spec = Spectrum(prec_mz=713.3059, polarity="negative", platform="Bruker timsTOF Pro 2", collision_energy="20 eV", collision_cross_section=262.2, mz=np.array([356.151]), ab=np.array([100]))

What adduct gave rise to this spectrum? [2M-H]-
Formula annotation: C20H23NO5
Fragment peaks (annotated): 356.151 C20H22NO5-
